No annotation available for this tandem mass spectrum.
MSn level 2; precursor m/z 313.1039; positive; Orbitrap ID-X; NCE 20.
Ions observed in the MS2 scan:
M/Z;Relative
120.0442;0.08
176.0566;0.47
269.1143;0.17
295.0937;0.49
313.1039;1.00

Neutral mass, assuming [M+H]+: 313.1039 - 1.0073 = 312.0966 Da.
There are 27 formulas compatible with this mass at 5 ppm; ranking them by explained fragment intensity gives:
C14H20N2O2S2 0.0 ppm, 100%
C10H16F3N4O2P +1.0 ppm, 100%
C14H12N6O3 -1.5 ppm, 100%
C7H17F4N4O3P -2.6 ppm, 93%
Parsimony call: C14H12N6O3 (-1.5 ppm, RDBE 12) beats C14H20N2O2S2, which covers the fragments equally but needs more heteroatom kinds.
Main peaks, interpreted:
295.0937 C14H11N6O2+, loss of water (H2O)
269.1143 C13H13N6O+, loss of carbon dioxide (CO2)
176.0566 C7H6N5O+, loss of C7H7NO2
120.0442 C7H6NO+, loss of C7H7N5O2
Which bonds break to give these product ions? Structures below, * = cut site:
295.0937 *C(=O)c1ccc(NCc2cnc3[nH]c(N)nc(=O)c3n2)cc1
269.1143 *c1ccc(NCc2cnc3[nH]c(N)nc(=O)c3n2)cc1
176.0566 *Cc1cnc2[nH]c(N)nc(=O)c2n1
120.0442 *Nc1ccc(C(*)=O)cc1
On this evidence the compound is 4-[(2-amino-4-hydroxypteridin-6-yl)methylamino]benzoic acid (C14H12N6O3), SMILES Nc1nc(=O)c2nc(CNc3ccc(C(=O)O)cc3)cnc2[nH]1.
